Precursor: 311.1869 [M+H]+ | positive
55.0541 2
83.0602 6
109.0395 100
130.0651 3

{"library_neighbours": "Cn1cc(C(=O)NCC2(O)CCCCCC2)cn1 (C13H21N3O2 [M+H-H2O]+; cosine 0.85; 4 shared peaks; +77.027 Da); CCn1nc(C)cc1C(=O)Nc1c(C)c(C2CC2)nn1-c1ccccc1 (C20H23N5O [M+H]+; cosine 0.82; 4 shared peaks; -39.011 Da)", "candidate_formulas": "C10H24ClFN8 (-0.1 ppm), C18H22N4O (+0.8 ppm), C14H27FO6 (+1.5 ppm), C15H23FN4O2 (-2.8 ppm); 9 CHNOPSFCl formulas within 5 ppm", "formula": "C18H22N4O", "fragments": "130.0651 C9H8N+; 109.0395 C5H5N2O+; 83.0602 C4H7N2+", "rdbe": "10", "groups": "amide, secondary amine, benzene ring, pyrazole", "smiles": "c1cc(C2CC2NCC2CC2)ccc1NC(=O)c1cnn(C)c1", "instrument": "Orbitrap ID-X", "collision_energy": "60% (normalized)"}
